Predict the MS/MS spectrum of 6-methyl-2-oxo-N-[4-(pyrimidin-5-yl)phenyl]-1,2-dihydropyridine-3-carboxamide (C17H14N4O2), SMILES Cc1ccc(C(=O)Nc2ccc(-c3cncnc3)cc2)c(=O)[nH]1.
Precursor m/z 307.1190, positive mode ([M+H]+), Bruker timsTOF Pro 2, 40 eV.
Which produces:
172.088, 100 C10H10N3+ / 136.040, 11 C7H6NO2+
132.068, 6 / 118.063, 2
145.077, 2 / 128.051, 2
CCS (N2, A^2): 181.0
